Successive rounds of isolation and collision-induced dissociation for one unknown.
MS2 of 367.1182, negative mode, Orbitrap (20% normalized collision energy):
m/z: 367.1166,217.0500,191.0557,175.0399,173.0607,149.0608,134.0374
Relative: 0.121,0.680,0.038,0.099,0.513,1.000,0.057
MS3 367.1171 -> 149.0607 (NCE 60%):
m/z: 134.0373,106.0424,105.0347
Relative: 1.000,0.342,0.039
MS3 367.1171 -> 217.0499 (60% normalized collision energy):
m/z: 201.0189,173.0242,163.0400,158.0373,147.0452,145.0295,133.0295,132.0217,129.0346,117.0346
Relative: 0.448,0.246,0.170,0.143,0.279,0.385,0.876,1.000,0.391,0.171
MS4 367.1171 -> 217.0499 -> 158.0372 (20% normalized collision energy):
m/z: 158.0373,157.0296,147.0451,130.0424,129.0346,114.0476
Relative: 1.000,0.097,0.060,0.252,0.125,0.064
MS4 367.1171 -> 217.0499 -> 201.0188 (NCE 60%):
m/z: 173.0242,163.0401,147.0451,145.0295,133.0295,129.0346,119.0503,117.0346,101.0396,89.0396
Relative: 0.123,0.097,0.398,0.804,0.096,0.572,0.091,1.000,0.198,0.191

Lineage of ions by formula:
C21H19O6- -(C12H10O4)-> C9H9O2-
C21H19O6- -(C9H10O2)-> C12H9O4- -(C2H3O2)-> C10H6O2-
C21H19O6- -(C9H10O2)-> C12H9O4- -(CH4)-> C11H5O4-
Q: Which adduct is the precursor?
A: [M-H]-
Q: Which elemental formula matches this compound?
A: C21H20O6
Q: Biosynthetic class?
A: Shikimates and Phenylpropanoids > Diarylheptanoids
Q: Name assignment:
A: (1E,4Z,6E)-5-hydroxy-1,7-bis(4-hydroxy-3-methoxyphenyl)hepta-1,4,6-trien-3-one
Q: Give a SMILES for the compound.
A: C(=Cc1ccc(O)c(OC)c1)C(=O)C=C(O)C=Cc1ccc(O)c(OC)c1
